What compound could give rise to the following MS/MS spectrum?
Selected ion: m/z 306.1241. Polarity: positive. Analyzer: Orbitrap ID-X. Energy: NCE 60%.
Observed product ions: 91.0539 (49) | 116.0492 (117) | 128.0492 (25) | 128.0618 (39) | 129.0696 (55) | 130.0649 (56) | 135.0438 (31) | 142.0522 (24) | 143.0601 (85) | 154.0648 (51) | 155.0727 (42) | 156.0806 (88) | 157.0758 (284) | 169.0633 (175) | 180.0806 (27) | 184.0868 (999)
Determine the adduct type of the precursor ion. [M+H]+
Calc. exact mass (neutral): 305.1164
Precursor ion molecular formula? C18H16N3O2+
Note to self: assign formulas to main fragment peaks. 184.0868 C11H10N3+; 169.0633 C10H7N3+; 157.0758 C10H9N2+; 143.0601 C9H7N2+; 116.0492 C8H6N+
Calculated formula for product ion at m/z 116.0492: C8H6N+
Which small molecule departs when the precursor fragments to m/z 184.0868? C7H6O2
Class-specific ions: 91.0539 = benzyl/tropylium
What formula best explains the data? C18H15N3O2
Rings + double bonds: 13
Detected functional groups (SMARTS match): aniline nitrogen, benzene ring, pyrazole
Structure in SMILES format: Cc1cc2n(n1)C(c1ccc3c(c1)OCO3)Nc1ccccc1-2
Which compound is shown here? 5-Benzo[1,3]dioxol-5-yl-2-methyl-5,6-dihydro-pyrazolo[1,5-c]quinazoline
